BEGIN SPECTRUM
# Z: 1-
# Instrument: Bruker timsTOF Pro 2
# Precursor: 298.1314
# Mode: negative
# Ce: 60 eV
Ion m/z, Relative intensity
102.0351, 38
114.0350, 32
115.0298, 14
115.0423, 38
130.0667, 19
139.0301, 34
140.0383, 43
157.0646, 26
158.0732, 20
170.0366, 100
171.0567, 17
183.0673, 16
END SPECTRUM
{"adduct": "[M-H]-", "formula": "C15H17N5O2", "groups": "methoxy; benzene ring", "smiles": "COC(C)(C)c1noc(-c2ccc(-c3nnc(C)[nH]3)cc2)n1"}
